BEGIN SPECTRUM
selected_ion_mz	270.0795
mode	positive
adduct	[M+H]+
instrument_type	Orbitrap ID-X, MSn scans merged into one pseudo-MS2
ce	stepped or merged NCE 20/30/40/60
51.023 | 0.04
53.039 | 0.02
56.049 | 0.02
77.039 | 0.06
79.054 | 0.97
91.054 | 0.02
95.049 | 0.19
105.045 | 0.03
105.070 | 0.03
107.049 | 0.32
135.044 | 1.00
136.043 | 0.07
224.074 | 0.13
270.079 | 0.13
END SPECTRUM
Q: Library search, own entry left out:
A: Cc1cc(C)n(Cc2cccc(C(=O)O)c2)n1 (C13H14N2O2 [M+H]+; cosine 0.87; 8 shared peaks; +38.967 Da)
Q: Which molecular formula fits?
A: C12H15NO4S
Q: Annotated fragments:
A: 135.044 C8H7O2+; 107.049 C7H7O+; 79.054 C6H7+
Q: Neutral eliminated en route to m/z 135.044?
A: C4H9NO2S
Q: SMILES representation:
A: O=C(O)C(c1ccccc1)N1CCS(=O)(=O)CC1
